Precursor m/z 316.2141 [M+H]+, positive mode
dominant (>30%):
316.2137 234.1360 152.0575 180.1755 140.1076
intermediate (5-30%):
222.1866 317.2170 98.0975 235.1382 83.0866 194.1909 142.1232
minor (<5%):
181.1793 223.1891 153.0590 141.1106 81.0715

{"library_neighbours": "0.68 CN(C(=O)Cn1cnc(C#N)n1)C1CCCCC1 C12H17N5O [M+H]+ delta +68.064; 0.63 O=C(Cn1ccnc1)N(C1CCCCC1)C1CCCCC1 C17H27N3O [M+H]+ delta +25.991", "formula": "C17H25N5O", "fragments": "234.1360 C11H16N5O+, 222.1866 C14H24NO+, 194.1909 C13H24N+, 180.1755 C12H22N+, 152.0575 C5H6N5O+, 140.1076 C8H14NO+, 98.0975 C6H12N+, 83.0866 C6H11+", "groups": "amide; nitrile", "smiles": "N#Cc1ncn(CC(=O)N(C2CCCCC2)C2CCCCC2)n1", "instrument": "Bruker timsTOF Pro 2", "collision_energy": "20 eV", "ccs": "274.1"}
